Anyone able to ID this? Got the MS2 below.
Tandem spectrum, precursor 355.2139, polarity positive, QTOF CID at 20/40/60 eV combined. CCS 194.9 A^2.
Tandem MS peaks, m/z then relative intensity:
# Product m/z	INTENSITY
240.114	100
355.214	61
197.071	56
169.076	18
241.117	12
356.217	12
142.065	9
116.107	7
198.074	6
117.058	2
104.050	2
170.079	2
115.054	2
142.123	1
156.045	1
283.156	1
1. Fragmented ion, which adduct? [M+H]+
2. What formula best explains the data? C20H26N4O2
3. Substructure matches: amide; tertiary amine; benzene ring; morpholine; pyrimidine
4. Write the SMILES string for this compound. Cc1nc(-c2ccccc2)ncc1C(=O)NCCN1CCOC(C)(C)C1
5. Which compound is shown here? N-[2-(2,2-dimethylmorpholin-4-yl)ethyl]-4-methyl-2-phenylpyrimidine-5-carboxamide
